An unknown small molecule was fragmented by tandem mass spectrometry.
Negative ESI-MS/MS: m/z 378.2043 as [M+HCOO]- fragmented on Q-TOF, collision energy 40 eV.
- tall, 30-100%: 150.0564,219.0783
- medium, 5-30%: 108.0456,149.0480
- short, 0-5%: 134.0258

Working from [M+HCOO]-: M = 378.2043 - 44.9982 = 333.2061 Da.
Formula: C18H27N3O3, +2.6 ppm, RDBE 7 (one of 18 candidates at 10 ppm).
Identify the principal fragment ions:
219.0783 C11H11N2O3-, loss of C8H17NO2
150.0564 C8H8NO2-, loss of C11H20N2O3
149.0480 C8H7NO2-, loss of C11H21N2O3
108.0456 C6H6NO-, loss of C13H22N2O4
Fragment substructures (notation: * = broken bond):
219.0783 *C(=O)NCCOc1cccc(NC(C)=O)c1
150.0564 *Oc1cccc(NC(C)=O)c1
149.0480 *Oc1cccc(NC(C)=O)c1
108.0456 *Nc1cccc(O*)c1
We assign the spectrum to N-[3-(2-{[cyclohexyl(methyl)carbamoyl]amino}ethoxy)phenyl]acetamide, formula C18H27N3O3, SMILES CC(=O)Nc1cccc(OCCNC(=O)N(C)C2CCCCC2)c1.
